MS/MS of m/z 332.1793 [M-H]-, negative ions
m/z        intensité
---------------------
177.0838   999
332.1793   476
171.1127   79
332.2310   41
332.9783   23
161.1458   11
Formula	C18H24FN3O2
Fragments	177.0838 C10H10FN2-; 171.1127 C8H15N2O2-
Rdbe	8
Smiles	CC1CC(CNC(=O)NCCc2c[nH]c3ccc(F)cc23)CCO1
Name	3-[2-(5-fluoro-1H-indol-3-yl)ethyl]-1-[(2-methyloxan-4-yl)methyl]urea
Instrument	Bruker timsTOF Pro 2
Collision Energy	20/40/60 eV combined
Ccs	203.3
